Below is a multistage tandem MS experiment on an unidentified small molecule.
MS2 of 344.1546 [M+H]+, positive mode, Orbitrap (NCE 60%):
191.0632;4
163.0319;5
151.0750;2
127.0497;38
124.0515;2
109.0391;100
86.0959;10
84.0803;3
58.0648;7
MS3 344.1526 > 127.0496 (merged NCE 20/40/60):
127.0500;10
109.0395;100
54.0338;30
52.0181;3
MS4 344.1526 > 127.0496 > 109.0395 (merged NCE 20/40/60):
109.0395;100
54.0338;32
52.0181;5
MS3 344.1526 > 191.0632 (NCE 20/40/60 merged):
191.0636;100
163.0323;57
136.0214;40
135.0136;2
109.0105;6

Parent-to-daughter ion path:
C17H22N5OS+ -(C7H11N3O)-> C10H11N2S+
What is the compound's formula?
C17H21N5OS
What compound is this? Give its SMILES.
CN(C)CCCN(C(=O)c1ccn(C)n1)c1nc2ccccc2s1
